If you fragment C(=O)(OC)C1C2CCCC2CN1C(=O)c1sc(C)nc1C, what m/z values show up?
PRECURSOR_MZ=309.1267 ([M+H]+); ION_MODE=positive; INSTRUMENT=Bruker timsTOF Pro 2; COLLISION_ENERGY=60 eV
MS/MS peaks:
Big peaks, >30%: 70.9953; 77.0389; 79.0548; 81.0706; 91.0547; 93.0702; 110.0969; 112.0220; 114.0376; 124.1123; 140.0174; 168.1028
Mid-size peaks, 5-30%: 80.0496; 82.0655; 88.0395; 94.0654; 96.0814; 102.0553; 108.0813; 127.0450
Ion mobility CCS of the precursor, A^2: 173.3
